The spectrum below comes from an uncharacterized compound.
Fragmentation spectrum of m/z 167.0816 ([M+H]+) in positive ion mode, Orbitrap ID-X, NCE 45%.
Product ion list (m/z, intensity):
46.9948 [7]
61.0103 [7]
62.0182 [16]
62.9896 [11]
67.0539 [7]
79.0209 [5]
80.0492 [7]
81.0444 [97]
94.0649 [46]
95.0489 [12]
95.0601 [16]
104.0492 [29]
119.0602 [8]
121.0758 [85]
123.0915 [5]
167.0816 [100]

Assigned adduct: [M+H]+. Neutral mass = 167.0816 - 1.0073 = 166.0743 Da.
The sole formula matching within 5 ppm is C8H10N2O2, at +0.6 ppm with RDBE 5.
Breaking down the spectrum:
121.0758 C7H9N2+, loss of formic acid (or H2O + CO) (CH2O2)
104.0492 C7H6N+, loss of CH5NO2
95.0601 C5H7N2+, loss of C3H4O2
94.0649 C6H8N+, loss of C2H3NO2
81.0444 C4H5N2+, loss of C4H6O2
Fragmentation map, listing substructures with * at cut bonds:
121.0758 *C1CCn2cncc2C1
All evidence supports C8H10N2O2 with the connectivity O=C(O)C1CCn2cncc2C1.
